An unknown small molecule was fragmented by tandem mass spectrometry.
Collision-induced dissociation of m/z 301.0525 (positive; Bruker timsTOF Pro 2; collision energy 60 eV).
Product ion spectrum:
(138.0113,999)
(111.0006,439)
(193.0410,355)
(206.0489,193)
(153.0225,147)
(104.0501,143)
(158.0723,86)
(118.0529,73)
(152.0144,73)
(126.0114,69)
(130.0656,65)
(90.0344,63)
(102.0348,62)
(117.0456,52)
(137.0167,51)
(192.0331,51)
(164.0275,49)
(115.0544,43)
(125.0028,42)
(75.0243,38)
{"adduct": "[M+H]+", "neutral_mass": "300.0448", "formula": "C11H13ClN4O2S", "smiles": "n1c(-c2ccc(Cl)cc2)n[nH]c1CCNS(C)(=O)=O"}
